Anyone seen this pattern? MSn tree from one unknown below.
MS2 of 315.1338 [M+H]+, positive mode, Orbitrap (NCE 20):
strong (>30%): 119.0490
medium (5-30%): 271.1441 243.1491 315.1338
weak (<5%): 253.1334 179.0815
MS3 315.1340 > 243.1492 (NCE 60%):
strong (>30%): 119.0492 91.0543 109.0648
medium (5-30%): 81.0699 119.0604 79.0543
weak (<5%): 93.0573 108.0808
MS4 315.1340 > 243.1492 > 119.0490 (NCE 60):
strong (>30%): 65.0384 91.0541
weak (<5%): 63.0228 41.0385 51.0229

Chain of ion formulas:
C17H19N2O4+ -(C2O3)-> C15H19N2O+ -(C7H12N2)-> C8H7O+
Formula	C17H18N2O4
Smiles	Cc1ccc(C(=O)N2CCC(c3ocnc3C(=O)O)CC2)cc1
